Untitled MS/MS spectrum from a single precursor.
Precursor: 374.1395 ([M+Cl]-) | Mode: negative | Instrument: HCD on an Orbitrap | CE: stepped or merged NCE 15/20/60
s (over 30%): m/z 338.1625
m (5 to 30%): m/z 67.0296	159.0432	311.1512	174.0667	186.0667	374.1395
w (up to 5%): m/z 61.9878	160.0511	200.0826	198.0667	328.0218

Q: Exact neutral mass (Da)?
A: 339.1695
Q: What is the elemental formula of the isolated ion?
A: C18H21ClN5O2-
Q: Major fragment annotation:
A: 338.1625 C18H20N5O2-; 311.1512 C17H19N4O2-; 186.0667 C10H8N3O-; 174.0667 C9H8N3O-; 67.0296 C3H3N2-
Q: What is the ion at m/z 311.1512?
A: C17H19N4O2-
Q: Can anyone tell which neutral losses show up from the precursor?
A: ClH (hydrogen chloride) to 338.1625
Q: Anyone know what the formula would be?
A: C18H21N5O2
Q: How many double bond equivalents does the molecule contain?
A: 11
Q: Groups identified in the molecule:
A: alcohol, methoxy, benzene ring, imidazole, pyrimidine
Q: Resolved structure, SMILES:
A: COc1cccc2c(NC3CC(Cn4ccnc4)CC3O)ncnc12
